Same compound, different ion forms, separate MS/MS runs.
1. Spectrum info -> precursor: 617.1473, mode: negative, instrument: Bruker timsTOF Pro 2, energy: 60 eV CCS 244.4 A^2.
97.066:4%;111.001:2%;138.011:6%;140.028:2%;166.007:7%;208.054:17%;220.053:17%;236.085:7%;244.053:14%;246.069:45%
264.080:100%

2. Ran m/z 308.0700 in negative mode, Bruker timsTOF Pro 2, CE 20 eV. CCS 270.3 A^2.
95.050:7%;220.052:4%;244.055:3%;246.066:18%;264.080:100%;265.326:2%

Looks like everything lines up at 309.0773 from 617.1473 as [2M-H]-, 309.0773 from 308.0700 as [M-H]- neutral.
MolecularFormula: C15H16ClNO4
Base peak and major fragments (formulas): from the [M-H]- precursor, 264.080 C14H15ClNO2-; 244.055 C14H11ClNO-; 220.052 C12H11ClNO-; 95.050 C6H7O-
Compound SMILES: O=C(O)C(NC(=O)C1CC2CCC1O2)c1ccc(Cl)cc1
